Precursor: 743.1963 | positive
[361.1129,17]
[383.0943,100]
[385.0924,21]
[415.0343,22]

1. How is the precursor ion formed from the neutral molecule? [2M+Na]+
2. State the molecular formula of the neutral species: C19H18ClFN2O2
3. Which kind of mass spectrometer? Bruker timsTOF Pro 2
4. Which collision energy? 60 eV
5. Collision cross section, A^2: 253.7
